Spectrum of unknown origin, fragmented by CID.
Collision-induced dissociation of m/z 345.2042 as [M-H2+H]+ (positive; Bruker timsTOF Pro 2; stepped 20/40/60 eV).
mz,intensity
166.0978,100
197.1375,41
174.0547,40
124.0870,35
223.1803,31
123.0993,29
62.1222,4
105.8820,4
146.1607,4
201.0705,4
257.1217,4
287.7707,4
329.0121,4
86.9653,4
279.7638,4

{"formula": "C17H26N6O2", "smiles": "Cc1n[nH]c(C2CCOC2CN(C)C(=O)Cc2c(C)nn(C)c2C)n1"}
